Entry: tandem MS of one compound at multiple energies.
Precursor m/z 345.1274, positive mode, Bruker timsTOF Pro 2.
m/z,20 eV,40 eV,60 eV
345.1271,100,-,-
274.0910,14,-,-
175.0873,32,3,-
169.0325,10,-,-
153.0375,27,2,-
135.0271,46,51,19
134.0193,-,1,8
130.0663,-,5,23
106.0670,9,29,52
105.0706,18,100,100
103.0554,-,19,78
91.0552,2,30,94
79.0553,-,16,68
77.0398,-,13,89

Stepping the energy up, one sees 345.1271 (C18H21N2O3S+) lose its lead to 105.0706 (C8H9+).
Ion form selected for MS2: [M+H]+. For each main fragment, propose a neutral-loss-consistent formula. 175.0873 C10H11N2O+; 169.0325 C8H9O2S+; 153.0375 C8H9OS+; 135.0271 C8H7S+; 130.0663 C9H8N+; 105.0706 C8H9+; 103.0554 C8H7+; 91.0552 C7H7+. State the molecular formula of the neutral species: C18H20N2O3S. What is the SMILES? CCc1ccccc1S(=O)(=O)NC1CCN(c2ccccc2)C1=O.
